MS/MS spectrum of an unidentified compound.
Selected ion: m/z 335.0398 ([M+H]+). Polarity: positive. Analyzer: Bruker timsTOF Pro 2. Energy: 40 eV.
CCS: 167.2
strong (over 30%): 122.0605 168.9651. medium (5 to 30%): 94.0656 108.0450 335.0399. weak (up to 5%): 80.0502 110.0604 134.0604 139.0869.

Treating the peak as [M+H]+ leaves a neutral of 335.0398 - 1.0073 = 334.0325 Da.
Allowing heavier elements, C15H15BrN2O2 fits at +2.5 ppm (RDBE 9).
Identify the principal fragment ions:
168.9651 C7H6Br+, loss of C8H10N2O2
139.0869 C7H11N2O+, loss of C8H5BrO
134.0604 C8H8NO+, loss of C7H8BrNO
122.0605 C7H8NO+, loss of C8H8BrNO
108.0450 C6H6NO+, loss of C9H10BrNO
94.0656 C6H8N+, loss of C9H8BrNO2
Each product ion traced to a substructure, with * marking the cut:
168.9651 *Cc1ccccc1Br
139.0869 *NCc1ccc(OC)nc1
134.0604 *NC(=O)Cc1ccccc1*
122.0605 *Cc1ccc(OC)nc1
Hence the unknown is COc1ccc(CNC(=O)Cc2ccccc2Br)cn1, corresponding to C15H15BrN2O2.
